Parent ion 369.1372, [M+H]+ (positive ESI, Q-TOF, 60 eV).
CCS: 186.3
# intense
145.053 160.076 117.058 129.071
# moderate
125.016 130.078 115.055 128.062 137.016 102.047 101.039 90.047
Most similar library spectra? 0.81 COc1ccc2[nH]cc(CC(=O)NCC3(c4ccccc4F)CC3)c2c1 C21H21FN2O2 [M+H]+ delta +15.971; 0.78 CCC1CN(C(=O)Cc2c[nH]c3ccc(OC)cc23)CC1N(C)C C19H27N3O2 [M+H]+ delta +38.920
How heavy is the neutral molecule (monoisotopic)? 368.1292
Possible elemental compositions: C8H20ClF3N8O3 (+0.1 ppm), C10H24Cl2F2N6O2 (-1.8 ppm), C21H21ClN2O2 (+2.1 ppm), C8H23ClF2N8O2S (-6.0 ppm), C14H25F5OS2 (+8.8 ppm); 102 CHNOPSFCl formulas within 10 ppm
Q: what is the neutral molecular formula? C21H21ClN2O2
PRECURSOR_FORMULA: C21H22ClN2O2+
Motif-indicating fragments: 125.016 = chlorobenzyl
Any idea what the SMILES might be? COc1ccc2[nH]cc(CC(=O)NCC3(c4cccc(Cl)c4)CC3)c2c1
